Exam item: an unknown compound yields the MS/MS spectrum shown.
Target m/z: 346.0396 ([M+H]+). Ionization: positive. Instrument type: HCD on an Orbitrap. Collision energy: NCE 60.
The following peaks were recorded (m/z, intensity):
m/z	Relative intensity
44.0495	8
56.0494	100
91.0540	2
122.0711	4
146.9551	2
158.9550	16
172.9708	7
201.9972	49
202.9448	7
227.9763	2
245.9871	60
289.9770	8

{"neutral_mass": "345.0324", "precursor_ion": "C12H17BrN3O4+", "fragments": "289.9770 C8H9BrN3O4+; 245.9871 C7H9BrN3O2+; 201.9972 C6H9BrN3+; 158.9550 C4H4BrN2+; 56.0494 C3H6N+", "formula": "C12H16BrN3O4", "rdbe": "6", "groups": "carboxylic acid, carbamate, imidazole, aryl bromide", "smiles": "CC(C)(C)OC(=O)N1CCn2c(nc(Br)c2C(=O)O)C1"}
